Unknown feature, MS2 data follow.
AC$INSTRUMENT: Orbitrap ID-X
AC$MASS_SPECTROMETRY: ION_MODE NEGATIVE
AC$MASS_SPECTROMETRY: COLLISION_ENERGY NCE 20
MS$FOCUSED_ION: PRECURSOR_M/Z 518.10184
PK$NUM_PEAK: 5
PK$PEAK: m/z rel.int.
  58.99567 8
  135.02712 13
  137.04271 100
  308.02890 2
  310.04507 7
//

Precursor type [M-H]-; M(neutral) = 518.10184 + 1.0073 = 519.1091 Da.
For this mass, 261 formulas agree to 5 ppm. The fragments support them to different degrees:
C27H19F6NOS -0.1 ppm, 100%
C29H26ClNO2S2 -0.4 ppm, 100%
C18H25N5O9S2 -0.5 ppm, 100%
Fragment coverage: C29H26ClNO2S2 equals C18H25N5O9S2. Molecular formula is C29H26ClNO2S2 (-0.4 ppm, RDBE 17).
How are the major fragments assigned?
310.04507 C18H13ClNS-, loss of C11H12O2S
137.04271 C8H9S-, loss of C21H16ClNO2S
135.02712 C8H7S-, loss of C21H18ClNO2S
58.99567 C2H3S-, loss of C27H22ClNO2S
Likely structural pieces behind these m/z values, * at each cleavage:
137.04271 *SCCc1ccccc1
135.02712 *SCCc1ccccc1
ID: O=C(O)CCSC(SCCc1ccccc1)c1ccc(C=Cc2ccnc3cc(Cl)ccc23)cc1  FORMULA: C29H26ClNO2S2
